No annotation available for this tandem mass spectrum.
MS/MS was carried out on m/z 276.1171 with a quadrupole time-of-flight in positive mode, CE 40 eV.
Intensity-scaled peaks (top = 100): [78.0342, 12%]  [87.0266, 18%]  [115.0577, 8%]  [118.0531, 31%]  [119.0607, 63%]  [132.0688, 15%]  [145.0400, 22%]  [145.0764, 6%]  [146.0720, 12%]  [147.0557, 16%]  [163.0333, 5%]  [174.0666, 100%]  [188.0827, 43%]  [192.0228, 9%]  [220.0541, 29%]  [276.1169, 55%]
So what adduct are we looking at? [M+H]+
Q: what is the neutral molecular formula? C14H17N3OS
Give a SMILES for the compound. CC1SCCN(C(=O)c2cnc3ccccn23)C1C
